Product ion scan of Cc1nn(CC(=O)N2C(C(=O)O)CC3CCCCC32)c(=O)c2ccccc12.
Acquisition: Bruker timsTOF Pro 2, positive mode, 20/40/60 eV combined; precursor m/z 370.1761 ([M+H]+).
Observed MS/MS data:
WEAK, up to 5%: 144.045; 130.029; 170.118. MEDIUM, 5 to 30%: 146.061; 155.061; 145.053. STRONG, over 30%: 173.072; 201.066.
Ion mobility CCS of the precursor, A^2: 185.9
